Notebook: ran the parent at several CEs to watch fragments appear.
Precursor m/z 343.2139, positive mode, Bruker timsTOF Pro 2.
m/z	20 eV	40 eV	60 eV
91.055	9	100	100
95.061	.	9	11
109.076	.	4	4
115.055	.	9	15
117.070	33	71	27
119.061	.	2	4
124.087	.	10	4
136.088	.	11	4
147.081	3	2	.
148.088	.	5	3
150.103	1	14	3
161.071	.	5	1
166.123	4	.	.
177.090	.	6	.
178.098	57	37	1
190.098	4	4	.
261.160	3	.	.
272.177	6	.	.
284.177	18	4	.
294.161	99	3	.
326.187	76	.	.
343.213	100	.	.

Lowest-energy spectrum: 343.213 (C19H27N4O2+) on top. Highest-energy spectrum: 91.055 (C7H7+) on top.
PRECURSOR_TYPE: [M+H]+. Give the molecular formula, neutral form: C19H26N4O2. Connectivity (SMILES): COCC(Cc1ccccc1)NC1CCC(=O)NC1c1cnn(C)c1.
